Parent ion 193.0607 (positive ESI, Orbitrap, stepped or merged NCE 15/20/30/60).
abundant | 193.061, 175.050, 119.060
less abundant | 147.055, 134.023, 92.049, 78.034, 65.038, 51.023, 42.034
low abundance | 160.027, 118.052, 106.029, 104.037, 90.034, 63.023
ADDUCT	[M+H]+
NEUTRAL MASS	192.0535
FORMULA	C9H8N2O3
RDBE	7
GROUPS	carboxylic acid; furan; pyrazole
SMILES	Cn1cc(-c2ccoc2C(=O)O)cn1
